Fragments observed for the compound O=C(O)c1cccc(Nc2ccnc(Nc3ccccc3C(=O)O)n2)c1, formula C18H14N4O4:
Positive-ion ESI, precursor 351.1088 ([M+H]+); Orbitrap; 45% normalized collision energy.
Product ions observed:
Major (above 30% of base peak) | 287.0928 [C17H11N4O+] / 305.1032 [C17H13N4O2+] / 315.0876 [C18H11N4O2+] / 333.0981 [C18H13N4O3+]
Moderate (5-30%) | 128.0494 / 162.0547 / 168.0557 [C10H6N3+] / 169.0398 / 172.0395 / 186.0664 [C10H8N3O+] / 187.0502 / 189.0659 / 249.1138 / 259.0976 [C16H11N4+] / 261.0768 / 261.1132 [C16H13N4+] / 277.1083 [C16H13N4O+] / 289.1083 [C17H13N4O+] / 306.0875 / 351.1082 [C18H15N4O4+]
